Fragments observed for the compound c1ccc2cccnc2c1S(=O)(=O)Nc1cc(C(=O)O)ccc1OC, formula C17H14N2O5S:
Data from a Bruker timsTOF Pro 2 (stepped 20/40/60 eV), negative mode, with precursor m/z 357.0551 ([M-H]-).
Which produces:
abundant at m/z 234.0795,357.0551.
less abundant at m/z 121.0533,128.0507,144.0455,192.0125,232.0642,233.0719,250.0749,265.0987,277.0622,278.0690.
low abundance at m/z 106.0298,165.0433,249.0666,298.0419.
CCS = 176.0
